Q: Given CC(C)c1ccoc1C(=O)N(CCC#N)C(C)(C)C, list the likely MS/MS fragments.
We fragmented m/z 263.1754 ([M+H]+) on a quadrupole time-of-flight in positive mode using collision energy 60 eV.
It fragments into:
- dominant (above 30% of base peak): 109.028 91.055 [C7H7+] 79.055 [C6H7+] 77.039 [C6H5+]
- intermediate (5-30%): 137.061 [C8H9O2+] 121.029 [C7H5O2+] 120.047 119.050 [C8H7O+] 109.067 [C7H9O+] 108.056 [C7H8O+] 95.051 [C6H7O+] 95.013 [C5H3O2+] 94.042 [C6H6O+] 81.070 [C6H9+] 69.035 [C4H5O+] 65.040 [C5H5+]
- minor (below 5%): 93.057 [C6H7N+]
